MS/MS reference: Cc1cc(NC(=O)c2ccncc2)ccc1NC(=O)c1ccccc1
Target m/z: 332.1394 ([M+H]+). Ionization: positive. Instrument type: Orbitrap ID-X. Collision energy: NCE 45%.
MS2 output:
m/z 77.038 Th / 4, 79.041 Th / 3, 95.049 Th / 4, 105.033 Th / 100, 106.028 Th / 10, 211.086 Th / 4, 226.098 Th / 4, 314.129 Th / 7, 332.139 Th / 16.
